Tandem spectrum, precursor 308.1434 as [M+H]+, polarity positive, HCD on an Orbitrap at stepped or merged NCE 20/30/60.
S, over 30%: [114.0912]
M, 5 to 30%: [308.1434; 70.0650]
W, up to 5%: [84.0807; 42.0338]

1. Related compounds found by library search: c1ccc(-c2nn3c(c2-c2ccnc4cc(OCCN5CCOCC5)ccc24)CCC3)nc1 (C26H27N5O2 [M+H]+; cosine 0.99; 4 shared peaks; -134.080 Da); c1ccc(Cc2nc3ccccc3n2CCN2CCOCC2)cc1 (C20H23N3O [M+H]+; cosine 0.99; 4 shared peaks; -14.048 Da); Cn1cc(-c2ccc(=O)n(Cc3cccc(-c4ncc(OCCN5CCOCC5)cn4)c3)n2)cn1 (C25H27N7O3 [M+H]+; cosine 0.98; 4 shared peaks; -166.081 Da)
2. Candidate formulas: C15H18F5N (+0.6 ppm), C15H21N3O2S (+2.2 ppm), C14H23ClFNO3 (+3.5 ppm), C20H18FNO (-3.6 ppm), C12H20ClF2N5 (-4.6 ppm); 16 CHNOPSFCl formulas within 5 ppm
3. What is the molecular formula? C15H21N3O2S
4. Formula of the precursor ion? C15H22N3O2S+
5. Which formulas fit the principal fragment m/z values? 114.0912 C6H12NO+, 84.0807 C5H10N+, 70.0650 C4H8N+, 42.0338 C2H4N+
6. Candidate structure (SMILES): CCOc1ccc2nc(SCCN3CCOCC3)[nH]c2c1
7. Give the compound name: Fabomotizole
